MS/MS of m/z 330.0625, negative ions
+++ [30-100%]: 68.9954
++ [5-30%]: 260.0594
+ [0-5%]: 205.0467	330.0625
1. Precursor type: [M-H]-
2. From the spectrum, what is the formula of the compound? C14H13ClF3N3O
3. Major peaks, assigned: 260.0594 C13H11ClN3O-, 68.9954 CF3-
4. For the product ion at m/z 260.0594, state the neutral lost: CHF3
5. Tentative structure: n1(Cc2ccccc2Cl)nc(C)c(NC(=O)C(F)(F)F)c1C
6. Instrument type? Orbitrap ID-X
7. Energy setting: 30% (normalized)
